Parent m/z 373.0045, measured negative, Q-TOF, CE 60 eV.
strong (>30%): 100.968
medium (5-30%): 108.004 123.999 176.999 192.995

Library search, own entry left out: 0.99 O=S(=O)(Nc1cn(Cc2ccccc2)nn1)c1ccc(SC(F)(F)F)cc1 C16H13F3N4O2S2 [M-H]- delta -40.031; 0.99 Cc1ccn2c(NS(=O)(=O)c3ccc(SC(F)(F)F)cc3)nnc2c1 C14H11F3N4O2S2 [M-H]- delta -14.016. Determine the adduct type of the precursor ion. [M-H]-. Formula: C13H9F3N4O2S2. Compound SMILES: c1ccc2nnc(NS(=O)(=O)c3ccc(SC(F)(F)F)cc3)n2c1.
